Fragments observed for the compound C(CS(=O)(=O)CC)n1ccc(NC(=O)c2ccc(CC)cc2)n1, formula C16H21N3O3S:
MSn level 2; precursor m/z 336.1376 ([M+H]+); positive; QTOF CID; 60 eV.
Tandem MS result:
1) 133.0661 [999] = C9H9O+
2) 105.0709 [563] = C8H9+
3) 79.0555 [263] = C6H7+
4) 103.0552 [259] = C8H7+
5) 169.0893 [249]
6) 154.0659 [191]
7) 77.0398 [191] = C6H5+
8) 140.0501 [116]
9) 224.1189 [82] = C14H14N3+
10) 197.0950 [78]
11) 127.0552 [38]
12) 209.0961 [38]
13) 198.1025 [31] = C12H12N3+
14) 141.0708 [29]
15) 116.0501 [22] = C8H6N+
16) 90.0473 [21] = C7H6+
Ion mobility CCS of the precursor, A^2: 183.5
